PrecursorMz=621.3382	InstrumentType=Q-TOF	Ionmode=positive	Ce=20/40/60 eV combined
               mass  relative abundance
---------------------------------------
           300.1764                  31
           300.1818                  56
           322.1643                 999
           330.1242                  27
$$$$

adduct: [2M+Na]+
formula: C16H21N5O
fragments: 322.1643 C16H21N5NaO+
groups: amide; pyridine; long alkyl chain
smiles: O=C(NC1CCCCCCC1)c1cccnc1-n1cncn1
name: N-cyclooctyl-2-(1H-1,2,4-triazol-1-yl)pyridine-3-carboxamide
